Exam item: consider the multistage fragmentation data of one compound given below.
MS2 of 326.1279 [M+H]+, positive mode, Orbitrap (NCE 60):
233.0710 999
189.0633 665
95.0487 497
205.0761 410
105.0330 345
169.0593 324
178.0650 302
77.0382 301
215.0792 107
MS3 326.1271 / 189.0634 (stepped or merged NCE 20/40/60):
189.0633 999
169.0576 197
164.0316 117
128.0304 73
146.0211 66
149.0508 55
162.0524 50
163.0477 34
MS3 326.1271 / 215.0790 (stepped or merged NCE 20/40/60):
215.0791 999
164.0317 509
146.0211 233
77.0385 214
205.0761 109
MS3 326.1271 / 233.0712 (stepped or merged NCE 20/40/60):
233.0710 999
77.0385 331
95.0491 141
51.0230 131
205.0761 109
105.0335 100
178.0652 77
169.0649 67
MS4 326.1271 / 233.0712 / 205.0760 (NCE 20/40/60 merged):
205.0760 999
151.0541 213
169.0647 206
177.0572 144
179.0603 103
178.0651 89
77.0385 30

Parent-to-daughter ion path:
C21H16N3O+, minus C6H7N gives C15H9N2O+, minus CO gives C14H9N2+
Formula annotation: C21H15N3O. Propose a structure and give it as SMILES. N#Cc1ccc(C=Nc2ccccc2C(=O)Nc2ccccc2)cc1.
